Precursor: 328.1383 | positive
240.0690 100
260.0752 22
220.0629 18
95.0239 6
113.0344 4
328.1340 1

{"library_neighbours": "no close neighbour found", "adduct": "[M+H]+", "formula": "C14H16F3N5O", "precursor_ion": "C14H17F3N5O+", "rdbe": "8", "groups": "amide; pyrazole; trifluoromethyl", "smiles": "Cn1cc(NC(=O)c2ccnn2C2CCCC2)c(C(F)(F)F)n1", "instrument": "Orbitrap ID-X", "collision_energy": "NCE 20%"}
